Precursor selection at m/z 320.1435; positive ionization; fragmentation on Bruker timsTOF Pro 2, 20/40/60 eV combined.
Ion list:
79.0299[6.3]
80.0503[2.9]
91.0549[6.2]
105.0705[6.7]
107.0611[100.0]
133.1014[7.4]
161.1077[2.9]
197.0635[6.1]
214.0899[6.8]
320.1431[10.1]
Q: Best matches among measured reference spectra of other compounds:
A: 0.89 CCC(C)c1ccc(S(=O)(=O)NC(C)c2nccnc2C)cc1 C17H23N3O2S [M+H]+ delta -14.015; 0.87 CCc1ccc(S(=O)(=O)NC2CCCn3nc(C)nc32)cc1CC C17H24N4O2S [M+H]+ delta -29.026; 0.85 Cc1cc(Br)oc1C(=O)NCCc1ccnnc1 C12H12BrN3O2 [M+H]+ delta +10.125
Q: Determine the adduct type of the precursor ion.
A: [M+H]+
Q: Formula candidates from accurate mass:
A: C14H15F2N7 (+1.6 ppm), C16H21N3O2S (+2.4 ppm), C13H19F2N3O4 (+5.8 ppm), C13H25N3O2S2 (-8.1 ppm); 43 CHNOPSFCl formulas within 10 ppm
Q: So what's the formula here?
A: C16H21N3O2S
Q: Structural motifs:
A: sulfonamide, benzene ring
Q: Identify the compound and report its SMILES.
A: CC(NS(=O)(=O)c1ccc(C(C)(C)C)cc1)c1cnccn1
Q: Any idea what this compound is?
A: 4-tert-butyl-N-[(1R)-1-(pyrazin-2-yl)ethyl]benzene-1-sulfonamide
